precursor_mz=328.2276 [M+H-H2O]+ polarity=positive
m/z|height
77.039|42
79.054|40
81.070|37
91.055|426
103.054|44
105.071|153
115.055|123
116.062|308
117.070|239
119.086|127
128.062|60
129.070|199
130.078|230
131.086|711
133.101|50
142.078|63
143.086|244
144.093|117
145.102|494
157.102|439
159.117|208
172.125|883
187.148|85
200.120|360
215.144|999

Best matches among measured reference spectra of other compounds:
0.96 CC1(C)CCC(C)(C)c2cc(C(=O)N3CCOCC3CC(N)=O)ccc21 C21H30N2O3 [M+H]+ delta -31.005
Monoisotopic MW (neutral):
345.2304
Candidate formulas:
C21H31NO3 (+1.4 ppm), C16H32ClN5O (+3.9 ppm), C16H31F4NO2 (+5.2 ppm), C17H27N7O (+9.2 ppm); 14 CHNOPSFCl formulas within 10 ppm
Which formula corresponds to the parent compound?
C21H31NO3
Interpret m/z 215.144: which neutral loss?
C6H11NO
What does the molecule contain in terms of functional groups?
amide, alcohol, benzene ring
Annotation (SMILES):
CC1(C)CCC(C)(C)c2cc(C(=O)NCC3(O)CCOCC3)ccc21
Name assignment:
N-[(4-hydroxyoxan-4-yl)methyl]-5,5,8,8-tetramethyl-5,6,7,8-tetrahydronaphthalene-2-carboxamide
Instrument:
Bruker timsTOF Pro 2
Energy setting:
60 eV
Collision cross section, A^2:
188.9
